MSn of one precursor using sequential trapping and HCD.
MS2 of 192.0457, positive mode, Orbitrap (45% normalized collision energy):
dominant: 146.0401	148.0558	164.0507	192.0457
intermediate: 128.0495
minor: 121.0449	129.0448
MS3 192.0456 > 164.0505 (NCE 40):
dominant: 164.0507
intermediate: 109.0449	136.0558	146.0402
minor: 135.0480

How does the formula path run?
C10H7FNO2+ -(CO)-> C9H7FNO+
Ion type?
[M+H]+
What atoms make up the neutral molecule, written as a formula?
C10H6FNO2
Resolved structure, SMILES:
O=C(O)c1cnc2ccc(F)cc2c1
